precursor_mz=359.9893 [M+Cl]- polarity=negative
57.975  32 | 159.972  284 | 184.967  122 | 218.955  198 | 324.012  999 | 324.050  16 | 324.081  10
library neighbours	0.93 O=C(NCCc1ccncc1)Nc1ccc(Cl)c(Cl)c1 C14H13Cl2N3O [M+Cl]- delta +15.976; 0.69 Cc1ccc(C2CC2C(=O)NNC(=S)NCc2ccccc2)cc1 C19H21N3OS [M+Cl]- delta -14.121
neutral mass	325.0207
candidate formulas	C14H13Cl2N3S (-2.5 ppm), C8H7F3N5O4P (+3.5 ppm), C17H5F2NO4 (+3.8 ppm), C14H10Cl2FN3O (+4.3 ppm), C8H15F3NO3PS2 (+4.9 ppm); 45 CHNOPSFCl formulas within 5 ppm
formula	C14H13Cl2N3S
precursor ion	C14H13Cl3N3S-
fragments	324.012 C14H12Cl2N3S-; 159.972 C6H4Cl2N-; 57.975 CNS-
name	N-(3,4-dichlorophenyl)-N'-[2-(2-pyridinyl)ethyl]thiourea
smiles	N(CCc1ccccn1)C(=S)Nc1ccc(Cl)c(Cl)c1
instrument	Orbitrap ID-X
collision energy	NCE 20
